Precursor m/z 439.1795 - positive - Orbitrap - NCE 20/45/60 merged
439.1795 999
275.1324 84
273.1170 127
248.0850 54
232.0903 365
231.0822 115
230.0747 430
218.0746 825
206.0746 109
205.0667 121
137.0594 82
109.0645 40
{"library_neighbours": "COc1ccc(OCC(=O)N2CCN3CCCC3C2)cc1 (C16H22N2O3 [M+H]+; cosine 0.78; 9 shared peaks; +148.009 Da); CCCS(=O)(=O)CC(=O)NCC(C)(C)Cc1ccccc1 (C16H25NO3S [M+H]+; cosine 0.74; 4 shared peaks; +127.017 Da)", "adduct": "[M+H]+", "candidate_formulas": "C23H26N4O3S (-0.8 ppm), C16H31F4N2O3PS (-1.6 ppm), C12H28F2N6O7S (+3.2 ppm); 99 CHNOPSFCl formulas within 5 ppm", "formula": "C23H26N4O3S", "precursor_ion": "C23H27N4O3S+", "fragments": "275.1324 C14H19N4S+; 273.1170 C14H17N4S+; 232.0903 C12H14N3S+; 230.0747 C12H12N3S+; 218.0746 C11H12N3S+; 206.0746 C10H12N3S+; 205.0667 C10H11N3S+; 137.0594 C8H9O2+", "smiles": "COc1ccc(OCC(=O)N2CCN(c3ccc(-c4nc(C)c(C)s4)cn3)CC2)cc1", "name": "1-{4-[5-(4,5-DIMETHYL-1,3-THIAZOL-2-YL)PYRIDIN-2-YL]PIPERAZIN-1-YL}-2-(4-METHOXYPHENOXY)ETHAN-1-ONE"}
